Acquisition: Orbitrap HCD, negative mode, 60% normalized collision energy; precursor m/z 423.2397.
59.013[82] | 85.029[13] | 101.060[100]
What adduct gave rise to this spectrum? [M-H]-
Predicted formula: C23H36O7
Q: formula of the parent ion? C23H35O7-
Into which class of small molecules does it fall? Medium-chain hydroxy acids and derivatives
Any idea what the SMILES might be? CCC(C)C(=O)OC1CC(O)C=C2C=CC(C)C(CCC(O)CC(O)CC(=O)O)C21
What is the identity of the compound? pravastatin
